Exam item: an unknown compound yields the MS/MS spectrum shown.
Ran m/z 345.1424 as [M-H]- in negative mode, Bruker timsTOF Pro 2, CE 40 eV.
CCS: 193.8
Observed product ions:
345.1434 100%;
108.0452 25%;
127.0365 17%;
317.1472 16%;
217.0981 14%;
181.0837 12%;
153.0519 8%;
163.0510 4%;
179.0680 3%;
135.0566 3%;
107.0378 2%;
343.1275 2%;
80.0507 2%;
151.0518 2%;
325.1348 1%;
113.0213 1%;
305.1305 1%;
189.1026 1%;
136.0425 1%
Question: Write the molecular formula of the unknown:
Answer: C19H20F2N2O2
Question: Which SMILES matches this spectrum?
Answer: Cc1cc(C(=O)N2CCC(Cc3ccc(F)c(F)c3)CC2)cc(O)n1
